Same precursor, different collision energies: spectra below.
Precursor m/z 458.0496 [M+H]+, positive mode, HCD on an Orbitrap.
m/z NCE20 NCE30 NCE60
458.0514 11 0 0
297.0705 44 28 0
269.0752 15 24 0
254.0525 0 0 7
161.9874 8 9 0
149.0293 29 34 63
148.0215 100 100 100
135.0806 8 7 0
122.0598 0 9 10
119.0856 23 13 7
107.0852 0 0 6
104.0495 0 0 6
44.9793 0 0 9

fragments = 269.0752 C15H13N2OS+; 149.0293 C8H7NS+; 148.0215 C8H6NS+; 122.0598 C7H8NO+
formula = C22H17Cl2N3O2S
name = diflapolin
smiles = Clc1cc(NC(=O)Nc2ccc(OCc3nc4ccccc4s3)cc2C)ccc1Cl
